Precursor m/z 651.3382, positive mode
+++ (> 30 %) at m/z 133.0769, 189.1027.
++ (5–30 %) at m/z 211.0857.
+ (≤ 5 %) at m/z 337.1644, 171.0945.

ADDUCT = [2M+Na]+
FORMULA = C17H22N4O2
FRAGMENTS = 211.0857 C13H11N2O+, 189.1027 C11H13N2O+, 133.0769 C8H9N2+
GROUPS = lactam; aniline nitrogen; benzene ring
SMILES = CC1CN(Cc2noc(C(C)(C)C)n2)c2ccccc2NC1=O
INSTRUMENT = Bruker timsTOF Pro 2
COLLISION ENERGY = 60 eV
CCS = 244.6
